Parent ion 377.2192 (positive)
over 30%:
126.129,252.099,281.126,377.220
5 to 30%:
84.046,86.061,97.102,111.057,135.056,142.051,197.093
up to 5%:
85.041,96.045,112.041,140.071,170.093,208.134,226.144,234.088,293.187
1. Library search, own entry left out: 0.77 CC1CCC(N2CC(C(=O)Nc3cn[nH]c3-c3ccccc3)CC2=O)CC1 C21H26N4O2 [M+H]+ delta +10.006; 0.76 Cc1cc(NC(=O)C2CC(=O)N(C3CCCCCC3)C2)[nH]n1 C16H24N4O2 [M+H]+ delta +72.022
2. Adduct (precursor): [M+H]+
3. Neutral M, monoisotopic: 376.2111
4. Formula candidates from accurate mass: C22H27F3N2 (-1.9 ppm), C19H28N4O4 (+2.3 ppm), C17H25FN8O (-4.3 ppm); 44 CHNOPSFCl formulas within 10 ppm
5. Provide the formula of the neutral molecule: C19H28N4O4
6. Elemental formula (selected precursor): C19H29N4O4+
7. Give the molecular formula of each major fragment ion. 281.126 C12H17N4O4+; 252.099 C11H14N3O4+; 126.129 C8H16N+
8. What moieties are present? amide, lactam, alcohol, pyrrolidine
9. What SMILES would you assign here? Cc1nnc(C2CC(O)CN2C(=O)C2CC(=O)N(C3CCC(C)CC3)C2)o1
10. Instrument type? Bruker timsTOF Pro 2
11. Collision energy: stepped 20/40/60 eV
12. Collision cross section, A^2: 190.1
